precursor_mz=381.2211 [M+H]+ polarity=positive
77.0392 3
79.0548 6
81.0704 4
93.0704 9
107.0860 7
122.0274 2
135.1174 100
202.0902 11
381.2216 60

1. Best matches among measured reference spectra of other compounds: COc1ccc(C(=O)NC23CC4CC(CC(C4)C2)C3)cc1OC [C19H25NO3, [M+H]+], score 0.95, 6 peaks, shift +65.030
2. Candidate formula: C20H32N2O3S
3. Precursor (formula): C20H33N2O3S+
4. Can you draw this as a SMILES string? O=C(CN1CCS(=O)(=O)CC1C1CCC1)NC1C2CC3CC(C2)CC1C3
5. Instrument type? Bruker timsTOF Pro 2
6. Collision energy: stepped 20/40/60 eV
7. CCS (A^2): 200.6
